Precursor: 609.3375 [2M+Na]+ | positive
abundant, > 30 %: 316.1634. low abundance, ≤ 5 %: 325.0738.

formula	C15H23N3O3
instrument	Bruker timsTOF Pro 2
collision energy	20 eV
ccs	256.9
